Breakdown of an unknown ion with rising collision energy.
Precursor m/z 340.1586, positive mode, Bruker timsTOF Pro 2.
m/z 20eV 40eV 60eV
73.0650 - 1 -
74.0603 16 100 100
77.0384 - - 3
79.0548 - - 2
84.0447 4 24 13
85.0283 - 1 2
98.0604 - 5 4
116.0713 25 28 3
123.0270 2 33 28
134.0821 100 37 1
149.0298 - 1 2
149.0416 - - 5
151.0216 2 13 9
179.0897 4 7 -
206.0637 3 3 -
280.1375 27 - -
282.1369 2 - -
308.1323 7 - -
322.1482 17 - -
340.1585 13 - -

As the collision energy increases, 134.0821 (C5H12NO3+) gives way to 74.0603 (C3H8NO+) as the dominant ion.
Question: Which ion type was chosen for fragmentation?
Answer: [M+H]+
Question: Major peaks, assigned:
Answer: 322.1482 C17H24NO3S+; 280.1375 C15H22NO2S+; 151.0216 C8H7OS+; 134.0821 C5H12NO3+; 123.0270 C7H7S+; 116.0713 C5H10NO2+; 84.0447 C4H6NO+; 74.0603 C3H8NO+
Question: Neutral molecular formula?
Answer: C17H25NO4S
Question: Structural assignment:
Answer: COC(=O)C(C)(CO)NC(=O)CSc1ccc(C(C)(C)C)cc1
Question: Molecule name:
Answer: methyl 2-{2-[(4-tert-butylphenyl)sulfanyl]acetamido}-3-hydroxy-2-methylpropanoate
